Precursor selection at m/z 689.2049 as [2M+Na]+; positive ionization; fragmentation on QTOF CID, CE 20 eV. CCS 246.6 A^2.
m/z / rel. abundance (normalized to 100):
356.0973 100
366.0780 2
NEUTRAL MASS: 333.1089
FORMULA: C17H14F3N3O
